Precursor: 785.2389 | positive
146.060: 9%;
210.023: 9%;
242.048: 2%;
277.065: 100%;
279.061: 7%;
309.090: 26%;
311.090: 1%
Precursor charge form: [2M+H]+. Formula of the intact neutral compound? C17H20N4O5S. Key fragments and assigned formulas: 309.090 C14H17N2O4S+, 146.060 C9H8NO+. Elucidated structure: c1cc(S(=O)(=O)N2CC(OC)CC2c2nc(C)no2)cc2c1CCNC2=O. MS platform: Bruker timsTOF Pro 2. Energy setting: 60 eV. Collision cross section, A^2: 262.1.
